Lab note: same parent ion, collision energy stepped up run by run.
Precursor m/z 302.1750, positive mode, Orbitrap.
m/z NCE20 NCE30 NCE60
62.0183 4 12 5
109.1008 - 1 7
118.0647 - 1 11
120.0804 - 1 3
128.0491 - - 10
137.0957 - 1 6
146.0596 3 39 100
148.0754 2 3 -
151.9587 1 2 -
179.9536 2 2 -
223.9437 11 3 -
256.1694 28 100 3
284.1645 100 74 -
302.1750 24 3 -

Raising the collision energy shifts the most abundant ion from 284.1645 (C18H22NO2+) to 146.0596 (C9H8NO+).
Adduct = [M+H]+
Formula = C18H23NO3
Smiles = CC1(C(=O)O)CCC(C(=O)N2CCc3ccccc32)C1(C)C
Name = 3-(2,3-dihydro-1H-indol-1-ylcarbonyl)-1,2,2-trimethylcyclopentanecarboxylic acid
